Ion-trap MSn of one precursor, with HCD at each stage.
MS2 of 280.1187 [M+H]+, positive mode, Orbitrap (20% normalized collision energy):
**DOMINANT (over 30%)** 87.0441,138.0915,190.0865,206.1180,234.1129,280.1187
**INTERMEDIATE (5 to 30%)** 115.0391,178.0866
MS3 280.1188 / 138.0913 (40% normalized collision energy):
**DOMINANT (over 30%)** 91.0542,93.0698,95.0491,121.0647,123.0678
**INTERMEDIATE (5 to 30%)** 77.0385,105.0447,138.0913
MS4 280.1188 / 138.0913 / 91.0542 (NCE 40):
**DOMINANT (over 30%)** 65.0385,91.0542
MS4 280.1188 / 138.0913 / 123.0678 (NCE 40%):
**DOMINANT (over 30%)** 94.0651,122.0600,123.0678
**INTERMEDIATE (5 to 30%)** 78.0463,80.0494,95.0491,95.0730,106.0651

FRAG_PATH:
C14H18NO5+, minus C6H6O4 gives C8H12NO+, minus CH5NO gives C7H7+
C14H18NO5+, minus C6H6O4 gives C8H12NO+, minus CH3 gives C7H9NO+
Question: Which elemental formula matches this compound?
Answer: C14H17NO5
Question: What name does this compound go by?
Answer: rac-(2R,5S)-5-[(3-hydroxy-2,4-dimethylphenyl)carbamoyl]oxolane-2-carboxylic acid
Question: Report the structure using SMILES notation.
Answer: Cc1ccc(NC(=O)C2CCC(C(=O)O)O2)c(C)c1O
